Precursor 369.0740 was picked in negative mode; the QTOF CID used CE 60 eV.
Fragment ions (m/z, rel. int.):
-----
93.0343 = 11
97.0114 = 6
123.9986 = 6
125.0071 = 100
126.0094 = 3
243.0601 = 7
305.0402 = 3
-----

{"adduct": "[M-H]-", "formula": "C19H18N2O2S2", "smiles": "O=c1[nH]c(C2CSc3ccccc3O2)nc2sc3c(c12)CCCCC3", "name": "5-(2,3-dihydro-1,4-benzoxathiin-2-yl)-8-thia-4,6-diazatricyclo[7.5.0.0,2,7]tetradeca-1(9),2(7),5-trien-3-one"}
